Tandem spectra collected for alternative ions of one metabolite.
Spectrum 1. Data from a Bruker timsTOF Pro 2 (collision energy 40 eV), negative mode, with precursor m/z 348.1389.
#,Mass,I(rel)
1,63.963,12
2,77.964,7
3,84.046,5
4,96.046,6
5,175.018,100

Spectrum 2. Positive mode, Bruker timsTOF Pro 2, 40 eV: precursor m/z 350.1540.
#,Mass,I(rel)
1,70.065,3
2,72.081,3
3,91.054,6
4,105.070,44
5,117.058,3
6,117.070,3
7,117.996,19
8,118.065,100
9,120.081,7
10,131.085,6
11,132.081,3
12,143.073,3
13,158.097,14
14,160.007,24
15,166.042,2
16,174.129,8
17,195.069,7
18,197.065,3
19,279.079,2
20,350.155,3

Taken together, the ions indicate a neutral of 349.1462 from 348.1389 as [M-H]-; 349.1467 from 350.1540 as [M+H]+.
FORMULA	C17H23N3O3S
FRAGMENTS	from the [M+H]+ precursor, 160.007 C5H6NO3S+, 158.097 C11H12N+, 118.065 C8H8N+, 117.996 C3H4NO2S+, 105.070 C8H9+
SMILES	c1ccc(CN2CCCC2)c(CNS(=O)(=O)c2c(C)noc2C)c1
NAME	3,5-dimethyl-N-({2-[(pyrrolidin-1-yl)methyl]phenyl}methyl)-1,2-oxazole-4-sulfonamide
